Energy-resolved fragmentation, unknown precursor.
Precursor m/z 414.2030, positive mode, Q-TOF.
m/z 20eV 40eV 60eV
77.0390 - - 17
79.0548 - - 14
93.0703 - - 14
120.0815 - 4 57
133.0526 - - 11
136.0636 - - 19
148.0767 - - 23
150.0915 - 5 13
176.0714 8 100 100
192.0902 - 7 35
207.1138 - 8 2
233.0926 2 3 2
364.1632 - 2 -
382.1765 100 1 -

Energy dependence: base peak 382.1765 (C21H24N3O4+) at low CE -> 176.0714 (C10H10NO2+) at high CE.
adduct	[M+H]+
fragments	382.1765 C21H24N3O4+, 192.0902 C10H12N2O2+, 176.0714 C10H10NO2+, 150.0915 C9H12NO+, 148.0767 C9H10NO+, 136.0636 C7H8N2O+, 133.0526 C8H7NO+, 120.0815 C8H10N+
formula	C22H27N3O5
smiles	CCCc1c(C(=O)Nc2ccc(OC)c(N3CCCC3=O)c2)[nH]c(C)c1C(=O)OC
name	methyl 5-{[4-methoxy-3-(2-oxopyrrolidin-1-yl)phenyl]carbamoyl}-2-methyl-4-propyl-1H-pyrrole-3-carboxylate
